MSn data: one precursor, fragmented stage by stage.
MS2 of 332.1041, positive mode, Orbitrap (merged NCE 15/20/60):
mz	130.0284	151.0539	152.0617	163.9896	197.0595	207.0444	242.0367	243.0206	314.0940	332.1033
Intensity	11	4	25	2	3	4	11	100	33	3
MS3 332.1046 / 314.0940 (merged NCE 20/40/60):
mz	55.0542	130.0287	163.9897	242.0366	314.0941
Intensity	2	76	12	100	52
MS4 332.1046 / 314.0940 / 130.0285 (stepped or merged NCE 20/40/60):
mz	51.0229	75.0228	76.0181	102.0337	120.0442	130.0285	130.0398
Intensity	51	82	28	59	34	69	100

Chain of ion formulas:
C18H19ClNO3+, minus H2O gives C18H17ClNO2+, minus C10H13ClO gives C8H4NO+
adduct: [M+H]+
formula: C18H18ClNO3
smiles: C(C)C(CO)NC(=O)c1ccccc1C(=O)c1ccc(Cl)cc1
